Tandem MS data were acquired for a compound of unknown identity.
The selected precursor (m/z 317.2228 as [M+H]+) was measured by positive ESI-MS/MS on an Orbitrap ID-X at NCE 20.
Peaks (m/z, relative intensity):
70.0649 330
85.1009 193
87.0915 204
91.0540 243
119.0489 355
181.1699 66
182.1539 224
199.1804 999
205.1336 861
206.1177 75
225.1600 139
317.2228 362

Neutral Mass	316.2151
Precursor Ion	C19H29N2O2+
Fragments	205.1336 C12H17N2O+; 199.1804 C11H23N2O+; 182.1539 C11H20NO+; 119.0489 C8H7O+; 91.0540 C7H7+; 87.0915 C4H11N2+; 85.1009 C6H13+; 70.0649 C4H8N+
Formula	C19H28N2O2
Groups	amide, pyrrolidine
Smiles	CC(C)CC(C)C(=O)NC1CCN(C(=O)C2C=CC=CC=C2)C1
